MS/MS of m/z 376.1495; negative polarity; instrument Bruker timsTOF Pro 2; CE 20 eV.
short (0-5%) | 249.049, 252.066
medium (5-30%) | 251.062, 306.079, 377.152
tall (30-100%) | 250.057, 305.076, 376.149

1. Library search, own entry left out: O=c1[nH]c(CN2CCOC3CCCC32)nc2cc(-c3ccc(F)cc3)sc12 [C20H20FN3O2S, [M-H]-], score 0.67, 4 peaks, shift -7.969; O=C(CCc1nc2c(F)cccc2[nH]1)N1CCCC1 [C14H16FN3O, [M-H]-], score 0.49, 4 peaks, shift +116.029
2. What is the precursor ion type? [M-H]-
3. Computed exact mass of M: 377.1562
4. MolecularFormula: C22H23N3OS
5. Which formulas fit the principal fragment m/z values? 305.076 C18H13N2OS-, 250.057 C15H10N2S-
6. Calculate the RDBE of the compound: 13
7. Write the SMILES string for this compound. CC(Sc1nc(-c2ccccc2)c(-c2ccccc2)[nH]1)C(=O)N1CCCC1
